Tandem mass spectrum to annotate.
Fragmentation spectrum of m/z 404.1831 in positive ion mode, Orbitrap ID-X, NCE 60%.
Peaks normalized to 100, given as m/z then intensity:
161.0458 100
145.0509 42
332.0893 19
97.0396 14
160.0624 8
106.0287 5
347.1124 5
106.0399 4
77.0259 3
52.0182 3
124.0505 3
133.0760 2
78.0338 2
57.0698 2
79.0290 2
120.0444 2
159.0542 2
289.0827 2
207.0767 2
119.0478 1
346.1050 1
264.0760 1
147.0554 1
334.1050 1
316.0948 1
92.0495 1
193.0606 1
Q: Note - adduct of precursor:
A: [M+H]+
Q: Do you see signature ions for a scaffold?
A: 57.0698 = butyl cation
Q: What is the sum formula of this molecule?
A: C21H21N7O2
Q: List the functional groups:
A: pyridine; imidazole
Q: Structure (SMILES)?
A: CCc1cc(-c2nc(-c3cnc4cnccn34)no2)c2c(CC(C)(C)C)noc2n1
